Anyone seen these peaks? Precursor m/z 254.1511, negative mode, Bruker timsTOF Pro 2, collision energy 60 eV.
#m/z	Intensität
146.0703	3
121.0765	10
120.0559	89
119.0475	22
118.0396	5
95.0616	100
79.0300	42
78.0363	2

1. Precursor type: [M-H]-
2. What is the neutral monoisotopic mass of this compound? 255.1583
3. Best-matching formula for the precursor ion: C12H20N3O3-
4. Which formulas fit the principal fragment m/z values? 120.0559 C6H6N3-, 118.0396 C6H4N3-, 95.0616 C5H7N2-, 79.0300 C4H3N2-
5. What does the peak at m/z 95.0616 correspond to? C5H7N2-
6. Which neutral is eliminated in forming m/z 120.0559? C6H14O3
7. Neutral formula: C12H21N3O3
8. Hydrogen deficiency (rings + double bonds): 4
9. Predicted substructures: amide, alcohol, methoxy, pyrazole
10. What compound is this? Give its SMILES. C(C)(CCO)(COC)NC(=O)c1n[nH]c(C)c1C
